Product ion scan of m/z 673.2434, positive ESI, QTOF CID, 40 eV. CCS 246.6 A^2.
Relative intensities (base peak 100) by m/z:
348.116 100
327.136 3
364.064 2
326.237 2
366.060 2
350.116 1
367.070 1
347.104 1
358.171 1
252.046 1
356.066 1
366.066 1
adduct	[2M+Na]+
formula	C15H20FN3O2S
groups	sulfonamide; benzene ring; pyrazole; aryl fluoride
smiles	CCCN(Cc1cnn(C)c1)S(=O)(=O)c1cc(C)cc(F)c1
